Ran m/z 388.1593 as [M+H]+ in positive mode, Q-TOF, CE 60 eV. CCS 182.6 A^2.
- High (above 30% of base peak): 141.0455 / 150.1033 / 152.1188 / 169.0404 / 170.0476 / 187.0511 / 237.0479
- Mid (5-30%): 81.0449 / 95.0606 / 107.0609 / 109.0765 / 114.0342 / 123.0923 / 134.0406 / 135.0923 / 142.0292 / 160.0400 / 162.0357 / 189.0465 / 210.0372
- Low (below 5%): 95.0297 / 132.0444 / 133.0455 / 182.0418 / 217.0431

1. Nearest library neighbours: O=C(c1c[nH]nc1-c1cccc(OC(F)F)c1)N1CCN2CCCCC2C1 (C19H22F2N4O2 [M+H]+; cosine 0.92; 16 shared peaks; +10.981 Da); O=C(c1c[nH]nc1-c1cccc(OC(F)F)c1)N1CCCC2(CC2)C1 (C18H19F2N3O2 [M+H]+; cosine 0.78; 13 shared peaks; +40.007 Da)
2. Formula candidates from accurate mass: C19H19F2N5O2 (+3.5 ppm), C17H27FN3O2PS (-6.6 ppm), C14H28ClFN3O4P (+7.8 ppm); 93 CHNOPSFCl formulas within 10 ppm
3. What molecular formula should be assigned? C19H19F2N5O2
4. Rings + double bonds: 12
5. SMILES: O=C(c1c[nH]nc1-c1cccc(OC(F)F)c1)N1CCC(c2ccn[nH]2)CC1
